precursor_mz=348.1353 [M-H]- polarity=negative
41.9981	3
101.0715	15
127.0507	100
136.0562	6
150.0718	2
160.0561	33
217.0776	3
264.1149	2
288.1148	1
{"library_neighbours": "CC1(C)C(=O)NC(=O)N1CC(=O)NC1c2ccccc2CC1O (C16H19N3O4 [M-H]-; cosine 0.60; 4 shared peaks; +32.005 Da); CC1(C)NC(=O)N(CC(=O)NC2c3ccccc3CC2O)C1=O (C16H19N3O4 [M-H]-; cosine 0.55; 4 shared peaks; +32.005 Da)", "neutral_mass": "349.1413", "candidate_formulas": "C12H20F5N3O3 (+0.3 ppm), C11H21FN7O3P (-0.5 ppm), C15H22F3N3OS (-2.8 ppm), C15H19F4N3O2 (+3.5 ppm); 31 CHNOPSFCl formulas within 5 ppm", "formula": "C15H19F4N3O2", "fragments": "160.0561 C10H7FN-, 127.0507 C5H7N2O2-, 101.0715 C4H9N2O-", "smiles": "FC(F)(F)CNC(C(=O)NCC(=O)NCC)c1ccc(F)cc1C", "instrument": "Orbitrap ID-X", "collision_energy": "NCE 30%"}
